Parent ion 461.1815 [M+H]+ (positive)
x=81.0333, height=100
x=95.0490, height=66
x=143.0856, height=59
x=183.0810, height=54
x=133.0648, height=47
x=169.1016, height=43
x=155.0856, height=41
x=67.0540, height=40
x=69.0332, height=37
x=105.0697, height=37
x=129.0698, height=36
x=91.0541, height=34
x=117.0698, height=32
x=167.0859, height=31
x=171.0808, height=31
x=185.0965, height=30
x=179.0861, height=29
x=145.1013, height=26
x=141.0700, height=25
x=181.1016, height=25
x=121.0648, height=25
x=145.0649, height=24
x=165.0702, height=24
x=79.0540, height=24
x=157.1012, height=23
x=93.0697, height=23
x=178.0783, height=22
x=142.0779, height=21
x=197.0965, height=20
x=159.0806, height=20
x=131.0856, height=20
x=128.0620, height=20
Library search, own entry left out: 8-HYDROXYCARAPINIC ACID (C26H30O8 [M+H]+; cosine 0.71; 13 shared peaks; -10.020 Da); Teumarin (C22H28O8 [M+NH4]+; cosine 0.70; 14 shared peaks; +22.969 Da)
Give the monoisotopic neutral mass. 460.1733
Based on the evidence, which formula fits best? C24H28O9
Classification: Lipids and lipid-like molecules > Prenol lipids > Terpene lactones
From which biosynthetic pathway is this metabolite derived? Terpenoids / Diterpenoids
What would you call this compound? Teucryeminone
Molecular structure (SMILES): CC(=O)OC1CCC2C3(CC(c4ccoc4)OC3=O)C(C)CC(=O)C2(COC(C)=O)C12CO2
Most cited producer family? Lamiaceae
MS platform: Orbitrap ID-X
CE: NCE 60%
